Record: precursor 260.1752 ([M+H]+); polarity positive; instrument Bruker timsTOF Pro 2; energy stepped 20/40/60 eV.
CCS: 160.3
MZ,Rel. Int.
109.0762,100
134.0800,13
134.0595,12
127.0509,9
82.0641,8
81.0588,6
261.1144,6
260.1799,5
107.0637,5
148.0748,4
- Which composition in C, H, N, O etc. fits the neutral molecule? C15H21N3O
- Proposed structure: CCOc1ccccc1N(C)Cc1cn(C)nc1C
